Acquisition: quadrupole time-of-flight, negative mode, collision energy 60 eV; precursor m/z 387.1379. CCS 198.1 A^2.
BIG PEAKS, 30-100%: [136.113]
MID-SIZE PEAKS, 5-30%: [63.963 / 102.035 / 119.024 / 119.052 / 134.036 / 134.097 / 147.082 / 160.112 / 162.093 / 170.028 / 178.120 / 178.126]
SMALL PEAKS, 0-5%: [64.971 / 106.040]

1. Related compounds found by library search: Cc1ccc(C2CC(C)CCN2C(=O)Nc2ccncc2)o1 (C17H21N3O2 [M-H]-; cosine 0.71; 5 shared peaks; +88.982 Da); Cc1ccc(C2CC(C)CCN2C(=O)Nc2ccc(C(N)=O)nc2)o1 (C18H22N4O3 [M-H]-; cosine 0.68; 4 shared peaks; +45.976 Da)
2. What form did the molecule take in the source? [M-H]-
3. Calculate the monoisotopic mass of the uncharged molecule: 388.1457
4. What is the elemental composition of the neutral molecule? C20H24N2O4S
5. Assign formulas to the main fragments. 170.028 C7H8NO2S-, 162.093 C10H12NO-, 160.112 C11H14N-, 134.097 C9H12N-, 102.035 C7H4N-, 64.971 HO2S-, 63.963 O2S-
6. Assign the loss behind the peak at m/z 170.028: C13H15NO2
7. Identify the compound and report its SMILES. CC1CN(C(=O)c2cccc(S(=O)(=O)NCc3ccccc3)c2)CC(C)O1
